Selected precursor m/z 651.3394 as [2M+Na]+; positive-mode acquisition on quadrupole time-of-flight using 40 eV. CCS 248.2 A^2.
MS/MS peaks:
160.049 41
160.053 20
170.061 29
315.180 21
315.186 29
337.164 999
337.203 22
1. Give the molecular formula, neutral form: C17H22N4O2
2. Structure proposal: Cn1ccnc1CNC(=O)N1CCOC(Cc2ccccc2)C1
